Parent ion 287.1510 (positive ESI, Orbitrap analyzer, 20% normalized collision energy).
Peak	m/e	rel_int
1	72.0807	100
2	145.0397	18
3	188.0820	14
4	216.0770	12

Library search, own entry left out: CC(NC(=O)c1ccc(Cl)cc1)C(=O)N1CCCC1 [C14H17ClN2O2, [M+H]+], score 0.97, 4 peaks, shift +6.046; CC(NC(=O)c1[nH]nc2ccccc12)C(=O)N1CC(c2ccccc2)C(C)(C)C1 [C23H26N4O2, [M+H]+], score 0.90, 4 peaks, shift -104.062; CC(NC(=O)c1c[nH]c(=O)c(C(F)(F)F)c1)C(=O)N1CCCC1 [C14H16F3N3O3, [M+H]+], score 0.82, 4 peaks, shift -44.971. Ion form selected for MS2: [M+H]+. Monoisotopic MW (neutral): 286.1430. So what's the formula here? C15H18N4O2. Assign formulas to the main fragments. 216.0770 C11H10N3O2+; 188.0820 C10H10N3O+; 145.0397 C8H5N2O+; 72.0807 C4H10N+. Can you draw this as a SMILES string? CC(NC(=O)c1ccc2cn[nH]c2c1)C(=O)N1CCCC1.
